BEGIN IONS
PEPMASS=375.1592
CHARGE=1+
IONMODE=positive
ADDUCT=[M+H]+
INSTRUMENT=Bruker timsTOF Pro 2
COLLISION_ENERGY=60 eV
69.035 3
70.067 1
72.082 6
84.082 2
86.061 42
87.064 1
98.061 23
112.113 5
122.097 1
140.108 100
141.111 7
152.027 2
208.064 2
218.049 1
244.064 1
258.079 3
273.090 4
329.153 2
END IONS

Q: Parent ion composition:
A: C19H24ClN4O2+
Q: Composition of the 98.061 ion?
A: C5H8NO+
Q: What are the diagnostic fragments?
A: 72.082 = valine immonium
Q: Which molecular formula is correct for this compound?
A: C19H23ClN4O2
Q: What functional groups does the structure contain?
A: amide, lactam, benzene ring, pyrazole, aryl chloride
Q: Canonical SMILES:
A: Cc1cc(NC(=O)C(C(C)C)N2CCCC2=O)nn1-c1ccccc1Cl
Q: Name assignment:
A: N-[1-(2-chlorophenyl)-5-methyl-1H-pyrazol-3-yl]-3-methyl-2-(2-oxopyrrolidin-1-yl)butanamide
